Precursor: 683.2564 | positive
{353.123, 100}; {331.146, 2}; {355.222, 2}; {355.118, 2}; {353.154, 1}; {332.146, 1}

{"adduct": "[2M+Na]+", "formula": "C16H18N4O4", "precursor_ion": "C32H36N8NaO8+", "instrument": "Bruker timsTOF Pro 2", "collision_energy": "20 eV", "ccs": "249.9"}
